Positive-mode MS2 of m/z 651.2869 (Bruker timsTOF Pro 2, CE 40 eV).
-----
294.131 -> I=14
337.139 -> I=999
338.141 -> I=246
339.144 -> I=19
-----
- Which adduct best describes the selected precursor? [2M+Na]+
- Monoisotopic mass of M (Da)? 314.1491
- Neutral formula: C15H18N6O2
- Label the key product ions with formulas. 337.139 C15H18N6NaO2+
